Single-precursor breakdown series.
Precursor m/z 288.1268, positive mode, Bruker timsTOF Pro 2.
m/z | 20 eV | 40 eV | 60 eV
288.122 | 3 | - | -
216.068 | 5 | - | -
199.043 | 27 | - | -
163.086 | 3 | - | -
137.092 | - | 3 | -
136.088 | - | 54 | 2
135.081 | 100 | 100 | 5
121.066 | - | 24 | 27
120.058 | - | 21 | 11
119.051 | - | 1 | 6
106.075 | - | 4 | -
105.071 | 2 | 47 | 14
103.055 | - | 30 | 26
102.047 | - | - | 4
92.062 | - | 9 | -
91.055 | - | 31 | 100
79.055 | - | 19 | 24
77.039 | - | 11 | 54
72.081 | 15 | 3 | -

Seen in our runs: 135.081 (C9H11O+) tops the low-energy scan, 91.055 (C7H7+) tops the high-energy scan.
1. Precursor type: [M+H]+
2. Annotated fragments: 199.043 C9H11O3S+, 136.088 C9H12O+, 135.081 C9H11O+, 121.066 C8H9O+, 120.058 C8H8O+, 105.071 C8H9+, 103.055 C8H7+, 91.055 C7H7+
3. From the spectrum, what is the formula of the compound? C13H21NO4S
4. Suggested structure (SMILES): CCC(CO)NS(=O)(=O)c1cc(OC)c(C)cc1C
